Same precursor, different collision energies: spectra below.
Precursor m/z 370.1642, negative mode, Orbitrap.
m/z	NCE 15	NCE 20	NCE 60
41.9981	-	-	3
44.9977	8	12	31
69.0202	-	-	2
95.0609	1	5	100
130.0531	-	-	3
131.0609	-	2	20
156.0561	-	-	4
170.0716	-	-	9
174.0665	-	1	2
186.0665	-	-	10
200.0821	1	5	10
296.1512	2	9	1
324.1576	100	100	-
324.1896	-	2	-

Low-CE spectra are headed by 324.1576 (C16H18N7O-); high-CE spectra are headed by 95.0609 (C5H7N2-).
Question: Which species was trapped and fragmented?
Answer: [M+HCOO]-
Question: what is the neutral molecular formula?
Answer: C16H19N7O
Question: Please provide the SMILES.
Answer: Cc1cc(C)n(CCNC(=O)c2ccc(C)c(-n3cnnn3)c2)n1
Question: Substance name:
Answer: EiM08-40251
